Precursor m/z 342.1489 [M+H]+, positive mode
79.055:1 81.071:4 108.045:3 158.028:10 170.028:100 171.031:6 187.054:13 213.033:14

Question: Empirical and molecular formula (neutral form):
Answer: C15H23N3O4S
Question: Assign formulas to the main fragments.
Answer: 213.033 C8H9N2O3S+, 170.028 C7H8NO2S+, 158.028 C6H8NO2S+, 108.045 C6H6NO+, 81.071 C6H9+
Question: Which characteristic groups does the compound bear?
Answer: sulfone; methoxy; urea; pyridine
Question: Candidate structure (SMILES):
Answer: c1cnc(CNC(=O)NCC2(COC)CCC2)c(S(C)(=O)=O)c1
Question: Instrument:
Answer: Bruker timsTOF Pro 2
Question: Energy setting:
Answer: 40 eV
Question: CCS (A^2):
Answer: 177.3
